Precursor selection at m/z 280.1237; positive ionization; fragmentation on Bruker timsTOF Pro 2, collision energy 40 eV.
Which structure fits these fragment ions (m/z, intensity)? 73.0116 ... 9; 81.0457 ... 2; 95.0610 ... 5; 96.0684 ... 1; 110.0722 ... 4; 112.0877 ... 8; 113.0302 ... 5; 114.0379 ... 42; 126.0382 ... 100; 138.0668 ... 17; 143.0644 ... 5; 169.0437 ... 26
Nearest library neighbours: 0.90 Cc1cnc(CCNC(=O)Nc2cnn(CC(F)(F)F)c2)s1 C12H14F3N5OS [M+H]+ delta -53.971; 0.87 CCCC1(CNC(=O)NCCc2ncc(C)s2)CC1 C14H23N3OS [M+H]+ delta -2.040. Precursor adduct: [M+H]+. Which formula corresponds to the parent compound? C12H17N5OS. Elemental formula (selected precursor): C12H18N5OS+. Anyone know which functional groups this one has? urea; pyrazole; thiazole. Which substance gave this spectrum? 1-(1,3-dimethyl-1H-pyrazol-4-yl)-3-[2-(5-methyl-1,3-thiazol-2-yl)ethyl]urea. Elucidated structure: Cc1cnc(CCNC(=O)Nc2cn(C)nc2C)s1.
